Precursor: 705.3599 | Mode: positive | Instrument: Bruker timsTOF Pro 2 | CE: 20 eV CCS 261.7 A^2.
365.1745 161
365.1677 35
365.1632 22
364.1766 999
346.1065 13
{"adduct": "[2M+Na]+", "formula": "C18H23N5O2"}
